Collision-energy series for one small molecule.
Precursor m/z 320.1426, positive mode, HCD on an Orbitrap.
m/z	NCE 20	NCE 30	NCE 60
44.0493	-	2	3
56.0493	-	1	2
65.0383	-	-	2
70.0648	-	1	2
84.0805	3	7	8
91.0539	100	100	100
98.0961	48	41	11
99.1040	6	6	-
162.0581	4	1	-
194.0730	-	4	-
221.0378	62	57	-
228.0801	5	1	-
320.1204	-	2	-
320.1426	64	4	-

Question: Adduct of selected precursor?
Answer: [M+H]+
Question: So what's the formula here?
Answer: C16H21N3O2S
Question: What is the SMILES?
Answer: CC1CCCN(S(=O)(=O)c2cnn(Cc3ccccc3)c2)C1
